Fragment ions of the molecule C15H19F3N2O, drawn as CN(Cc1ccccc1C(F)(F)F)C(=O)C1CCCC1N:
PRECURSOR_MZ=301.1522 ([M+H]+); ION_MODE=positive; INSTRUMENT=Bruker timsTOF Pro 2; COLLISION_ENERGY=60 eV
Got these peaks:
# DOMINANT, >30%
109.0450 [C7H6F+] 131.0107 159.0422 [C8H6F3+]
# INTERMEDIATE, 5-30%
67.0543 [C5H7+] 81.0133 84.0808 [C5H10N+] 139.0353 [C8H5F2+] 150.0716 [C9H9FN+] 159.0056
# MINOR, <5%
70.0652 [C4H8N+] 77.0383 [C6H5+] 119.0293 [C8H4F+]
